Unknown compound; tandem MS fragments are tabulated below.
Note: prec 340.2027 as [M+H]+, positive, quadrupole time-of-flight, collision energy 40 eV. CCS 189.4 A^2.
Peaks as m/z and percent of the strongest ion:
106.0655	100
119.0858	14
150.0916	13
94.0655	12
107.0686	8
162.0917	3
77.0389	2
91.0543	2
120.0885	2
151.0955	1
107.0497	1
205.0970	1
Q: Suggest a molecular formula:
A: C20H25N3O2
Q: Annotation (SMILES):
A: CCNC(=O)c1ccc(CNC(=O)NCc2ccc(CC)cc2)cc1
